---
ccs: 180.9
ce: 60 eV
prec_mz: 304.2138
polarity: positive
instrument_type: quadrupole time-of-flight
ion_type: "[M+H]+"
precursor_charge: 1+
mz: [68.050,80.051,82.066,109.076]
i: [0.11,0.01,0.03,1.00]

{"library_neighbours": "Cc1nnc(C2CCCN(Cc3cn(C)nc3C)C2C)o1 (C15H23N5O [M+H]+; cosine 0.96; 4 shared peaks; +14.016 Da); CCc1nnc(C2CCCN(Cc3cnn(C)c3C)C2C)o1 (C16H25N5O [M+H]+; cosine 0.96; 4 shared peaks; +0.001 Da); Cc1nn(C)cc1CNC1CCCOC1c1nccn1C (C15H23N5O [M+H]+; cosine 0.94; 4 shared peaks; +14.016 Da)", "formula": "C16H25N5O", "precursor_ion": "C16H26N5O+", "fragments": "109.076 C6H9N2+; 68.050 C4H6N+", "smiles": "N1(Cc2cn(C)nc2C)CCN(Cc2c(C)noc2C)CC1"}
